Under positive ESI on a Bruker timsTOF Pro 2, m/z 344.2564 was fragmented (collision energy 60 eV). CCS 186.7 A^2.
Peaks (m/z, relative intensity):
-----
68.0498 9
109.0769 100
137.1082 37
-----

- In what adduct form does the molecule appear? [M+H]+
- Composition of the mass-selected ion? C18H30N7+
- Single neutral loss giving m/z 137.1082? C10H17N5
- Predicted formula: C18H29N7
- Substructures: secondary amine, aniline nitrogen, pyrrolidine, pyrazole, pyrimidine
- What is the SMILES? CCn1nc(C)c(CNCC2CCCN2c2cc(NC)ncn2)c1C
